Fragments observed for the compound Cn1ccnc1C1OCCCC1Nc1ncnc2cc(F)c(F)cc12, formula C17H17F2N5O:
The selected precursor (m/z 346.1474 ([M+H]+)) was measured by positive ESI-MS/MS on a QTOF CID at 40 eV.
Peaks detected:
# Strong (> 30 %)
137.0716	165.1028
# Medium (5–30 %)
83.0612	95.0612	96.0688	182.0531
# Weak (≤ 5 %)
109.0403	123.0559	135.0922
CCS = 178.4
